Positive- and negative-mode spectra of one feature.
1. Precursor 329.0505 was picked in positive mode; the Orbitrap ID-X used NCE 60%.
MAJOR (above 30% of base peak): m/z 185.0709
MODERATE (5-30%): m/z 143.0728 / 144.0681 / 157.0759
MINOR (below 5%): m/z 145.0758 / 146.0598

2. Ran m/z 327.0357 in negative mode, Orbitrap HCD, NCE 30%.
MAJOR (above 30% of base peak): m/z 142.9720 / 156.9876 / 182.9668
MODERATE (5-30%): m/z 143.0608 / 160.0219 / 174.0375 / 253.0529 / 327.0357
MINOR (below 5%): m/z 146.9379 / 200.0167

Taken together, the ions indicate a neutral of 328.0432 from 329.0505 as [M+H]+, 328.0430 from 327.0357 as [M-H]-.
formula	C17H13ClN2OS
fragments	from the [M+H]+ precursor, 185.0709 C11H9N2O+, 157.0759 C10H9N2+, 145.0758 C9H9N2+, 144.0681 C9H8N2+
smiles	O=C(CSc1ccc(Cl)cc1)Nc1cccc2ncccc12
